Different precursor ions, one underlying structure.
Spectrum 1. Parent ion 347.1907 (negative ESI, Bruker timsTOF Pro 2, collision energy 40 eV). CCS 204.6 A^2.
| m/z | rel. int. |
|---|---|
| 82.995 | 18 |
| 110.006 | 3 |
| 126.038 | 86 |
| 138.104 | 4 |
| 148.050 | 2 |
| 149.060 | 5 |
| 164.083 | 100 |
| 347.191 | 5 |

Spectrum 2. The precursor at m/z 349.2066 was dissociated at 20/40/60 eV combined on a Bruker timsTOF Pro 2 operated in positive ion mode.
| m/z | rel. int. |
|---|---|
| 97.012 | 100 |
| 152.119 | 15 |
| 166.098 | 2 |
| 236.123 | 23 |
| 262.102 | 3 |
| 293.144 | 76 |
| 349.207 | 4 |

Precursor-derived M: 348.1980 from 347.1907 as [M-H]-, 348.1993 from 349.2066 as [M+H]+.
formula: C18H28N4OS
fragments: from the [M+H]+ precursor, 293.144 C14H21N4OS+, 97.012 C5H5S+
smiles: CN(Cc1cccs1)C(=O)Nc1cc(C(C)(C)C)nn1C(C)(C)C
